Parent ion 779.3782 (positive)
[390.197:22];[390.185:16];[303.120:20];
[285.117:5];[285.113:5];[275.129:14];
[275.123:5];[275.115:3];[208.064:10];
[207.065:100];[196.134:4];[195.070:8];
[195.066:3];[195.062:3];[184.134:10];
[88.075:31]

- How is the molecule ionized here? [2M+H]+
- Exact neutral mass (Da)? 389.1838
- Predicted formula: C21H27NO6
- What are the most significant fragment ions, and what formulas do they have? 285.113 C17H17O4+; 275.129 C16H19O4+; 207.065 C11H11O4+; 184.134 C10H18NO2+; 88.075 C4H10NO+
- Which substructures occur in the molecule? lactone; amide; phenol; methoxy; benzene ring; morpholine
- Deduced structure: O(C)c1c(C)c2c(c(O)c1CC=C(C)CCC(=O)N1CCOCC1)C(=O)OC2
- Record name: 7-hydroxy-5-methoxy-4-methyl-6-[3-methyl-6-(morpholin-4-yl)-6-oxohex-2-en-1-yl]-1,3-dihydro-2-benzofuran-1-one
- Instrument: Bruker timsTOF Pro 2
- Which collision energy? 60 eV
- Collision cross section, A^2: 261.4
